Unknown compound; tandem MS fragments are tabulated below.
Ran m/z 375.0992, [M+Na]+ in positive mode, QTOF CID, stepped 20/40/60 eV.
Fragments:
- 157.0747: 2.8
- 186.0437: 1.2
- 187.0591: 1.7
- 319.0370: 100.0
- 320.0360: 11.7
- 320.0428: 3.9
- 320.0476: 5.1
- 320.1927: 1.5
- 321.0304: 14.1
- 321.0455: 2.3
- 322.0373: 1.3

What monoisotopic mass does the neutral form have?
352.1093
Which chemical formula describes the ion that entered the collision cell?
C16H20N2NaO5S+
Major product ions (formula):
319.0370 C12H12N2NaO5S+
Note: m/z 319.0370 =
C12H12N2NaO5S+
Identify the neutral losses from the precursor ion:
C4H8 (butene) to 319.0370
Identify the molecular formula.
C16H20N2O5S
Count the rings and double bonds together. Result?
8
Moieties:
ester; methoxy; thioether; benzene ring
Give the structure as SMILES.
COc1cc(OC)cc(-c2nnc(SCC(=O)OC(C)(C)C)o2)c1
